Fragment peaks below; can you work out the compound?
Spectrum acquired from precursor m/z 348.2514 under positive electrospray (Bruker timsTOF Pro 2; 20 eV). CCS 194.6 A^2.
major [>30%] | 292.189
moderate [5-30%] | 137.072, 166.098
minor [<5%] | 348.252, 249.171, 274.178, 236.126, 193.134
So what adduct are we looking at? [M+H]+
Elemental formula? C17H29N7O
What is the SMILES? CCCCn1nnnc1CNC(=O)c1cc(C(C)C)n(C(C)(C)C)n1
